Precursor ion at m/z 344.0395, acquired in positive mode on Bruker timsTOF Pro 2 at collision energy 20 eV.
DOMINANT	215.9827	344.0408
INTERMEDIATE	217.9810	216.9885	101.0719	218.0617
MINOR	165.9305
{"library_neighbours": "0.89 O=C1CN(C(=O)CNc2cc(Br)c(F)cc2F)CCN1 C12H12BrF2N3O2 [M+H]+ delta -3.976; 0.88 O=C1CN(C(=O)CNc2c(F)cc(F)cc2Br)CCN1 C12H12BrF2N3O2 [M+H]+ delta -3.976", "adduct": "[M+H]+", "formula": "C13H15BrFN3O2", "fragments": "218.0617 C12H9FNO2+; 215.9827 C8H8BrFN+; 101.0719 C4H9N2O+", "name": "4-{2-[(4-bromo-2-fluoro-3-methylphenyl)amino]acetyl}piperazin-2-one", "smiles": "Cc1c(Br)ccc(NCC(=O)N2CCNC(=O)C2)c1F"}
